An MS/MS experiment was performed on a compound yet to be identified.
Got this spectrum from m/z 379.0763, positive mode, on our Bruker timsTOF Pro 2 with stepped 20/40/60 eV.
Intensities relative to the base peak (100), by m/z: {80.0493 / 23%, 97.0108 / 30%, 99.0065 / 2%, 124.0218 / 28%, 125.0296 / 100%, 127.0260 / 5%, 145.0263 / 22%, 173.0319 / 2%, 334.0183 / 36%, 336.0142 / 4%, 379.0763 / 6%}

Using [M+H]+, the arithmetic 379.0763 - 1.0073 gives 378.0690 Da for M.
Elemental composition C15H17F3N2O2S2 (+1.8 ppm, RDBE 7), picked from 179 formulas within 10 ppm.
Explained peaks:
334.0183 C13H11F3NO2S2+, loss of dimethylamine or ethylamine (C2H7N)
125.0296 C6H7NS+, loss of C9H11F3NO2S
124.0218 C6H6NS+, loss of C9H12F3NO2S
97.0108 C5H5S+, loss of C10H13F3N2O2S
Fragment-to-structure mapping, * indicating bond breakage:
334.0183 *C(CNS(=O)(=O)c1ccc(C(F)(F)F)cc1)c1cccs1
97.0108 *C(*)c1cccs1
Formula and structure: C15H17F3N2O2S2; CN(C)C(CNS(=O)(=O)c1ccc(C(F)(F)F)cc1)c1cccs1
